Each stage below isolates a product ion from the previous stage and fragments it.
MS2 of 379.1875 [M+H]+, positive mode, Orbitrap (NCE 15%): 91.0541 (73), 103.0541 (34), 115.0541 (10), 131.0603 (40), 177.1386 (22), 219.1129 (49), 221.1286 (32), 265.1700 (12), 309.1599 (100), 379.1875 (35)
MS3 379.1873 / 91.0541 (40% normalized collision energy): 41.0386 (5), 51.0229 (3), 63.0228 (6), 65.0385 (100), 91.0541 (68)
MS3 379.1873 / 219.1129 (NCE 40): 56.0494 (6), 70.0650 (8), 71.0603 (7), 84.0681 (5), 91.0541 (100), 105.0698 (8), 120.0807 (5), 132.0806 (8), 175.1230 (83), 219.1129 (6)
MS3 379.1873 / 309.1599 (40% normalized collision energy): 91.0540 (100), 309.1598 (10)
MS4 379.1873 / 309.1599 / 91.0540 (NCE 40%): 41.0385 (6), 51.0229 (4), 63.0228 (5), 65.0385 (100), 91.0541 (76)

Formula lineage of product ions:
C20H23N6O2+, minus C13H16N6O2 gives C7H7+
C20H23N6O2+, minus C8H8N4 gives C12H15N2O2+
C20H23N6O2+, minus CH2N4 gives C19H21N2O2+, minus C12H14N2O2 gives C7H7+
formula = C20H22N6O2
smiles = O=C(OCc1ccccc1)N1CCN(C(c2ccccc2)c2nn[nH]n2)CC1
